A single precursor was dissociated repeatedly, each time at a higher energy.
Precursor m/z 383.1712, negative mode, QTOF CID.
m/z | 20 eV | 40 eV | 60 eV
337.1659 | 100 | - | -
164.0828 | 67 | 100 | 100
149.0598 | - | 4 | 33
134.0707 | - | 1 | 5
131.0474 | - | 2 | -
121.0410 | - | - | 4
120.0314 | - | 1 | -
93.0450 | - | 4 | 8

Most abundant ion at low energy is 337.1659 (C19H21N4O2-); at high energy it is 164.0828 (C8H10N3O-).
Identify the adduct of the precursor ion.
[M+HCOO]-
Assigned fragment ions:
337.1659 C19H21N4O2-; 164.0828 C8H10N3O-
Formula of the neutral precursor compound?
C19H22N4O2
Name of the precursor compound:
4-({[(4-cyclopropylphenyl)methyl]carbamoyl}amino)-N,N-dimethylpyridine-2-carboxamide
Can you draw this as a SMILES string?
O=C(c1cc(NC(=O)NCc2ccc(C3CC3)cc2)ccn1)N(C)C
